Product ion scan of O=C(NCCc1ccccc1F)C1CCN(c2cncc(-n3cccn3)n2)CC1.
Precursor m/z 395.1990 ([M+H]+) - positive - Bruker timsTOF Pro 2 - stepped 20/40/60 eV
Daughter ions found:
BIG PEAKS (30-100%): 174.078 / 228.125 [C12H14N5+] / 395.200 [C21H24FN6O+]
MID-SIZE PEAKS (5-30%): 82.065 [C5H8N+] / 123.061 [C8H8F+] / 133.075 [C8H9N2+] / 160.087 [C9H10N3+] / 256.120 [C13H14N5O+]
